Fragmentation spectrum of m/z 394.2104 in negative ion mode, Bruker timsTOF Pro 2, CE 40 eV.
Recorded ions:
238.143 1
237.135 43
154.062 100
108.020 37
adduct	[M+HCOO]-
candidate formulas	C17H27N5O3 (+2.3 ppm), C15H32N3O4P (-2.4 ppm), C17H35NO2S2 (+3.7 ppm), C17H30ClF2N3 (+7.3 ppm); 18 CHNOPSFCl formulas within 10 ppm
formula	C17H27N5O3
smiles	CCOC(=O)c1ncn(C2CCN(C(=O)NC3CCCC3)CC2)c1N
